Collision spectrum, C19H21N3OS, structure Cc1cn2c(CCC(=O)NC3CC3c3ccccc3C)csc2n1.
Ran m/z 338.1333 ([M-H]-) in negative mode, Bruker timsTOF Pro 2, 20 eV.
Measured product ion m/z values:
Peak: 338.1347 / 100 (C19H20N3OS-)
Peak: 165.0487 / 98 (C8H9N2S-)
Peak: 113.0183 / 81
Peak: 112.0091 / 15
Peak: 191.0300 / 11 (C9H7N2OS-)
Peak: 137.0160 / 8
Peak: 191.0249 / 4
Peak: 131.0616 / 4
Peak: 182.0957 / 4 (C13H12N-)
Peak: 200.1097 / 3 (C13H14NO-)
Peak: 163.0329 / 3 (C8H7N2S-)
